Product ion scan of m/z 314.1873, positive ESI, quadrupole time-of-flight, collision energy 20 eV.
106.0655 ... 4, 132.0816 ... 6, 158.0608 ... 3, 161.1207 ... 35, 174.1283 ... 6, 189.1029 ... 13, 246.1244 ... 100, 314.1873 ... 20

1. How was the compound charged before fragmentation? [M+H]+
2. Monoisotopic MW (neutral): 313.1790
3. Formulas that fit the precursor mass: C12H29Cl2N5 (+0.1 ppm), C18H23N3O2 (+3.2 ppm), C13H21F2N7 (-8.4 ppm), C23H23N (-9.7 ppm); 26 CHNOPSFCl formulas within 10 ppm
4. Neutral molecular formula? C18H23N3O2
5. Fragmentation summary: 246.1244 C13H16N3O2+; 174.1283 C12H16N+; 161.1207 C11H15N+; 132.0816 C9H10N+; 106.0655 C7H8N+
6. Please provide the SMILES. n1(C)c(CN(c2ccccc2)C2CCCC2)cc(=O)n(C)c1=O
